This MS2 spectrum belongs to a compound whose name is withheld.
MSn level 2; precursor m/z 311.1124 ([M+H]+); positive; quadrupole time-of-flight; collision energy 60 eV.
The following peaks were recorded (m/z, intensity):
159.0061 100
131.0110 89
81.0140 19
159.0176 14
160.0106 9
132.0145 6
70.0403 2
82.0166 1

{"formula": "C14H13F3N4O", "smiles": "c1(F)c(F)ccc(C(=O)N2CCC(n3ccnn3)CC2)c1F", "name": "4-(1H-1,2,3-triazol-1-yl)-1-(2,3,4-trifluorobenzoyl)piperidine"}
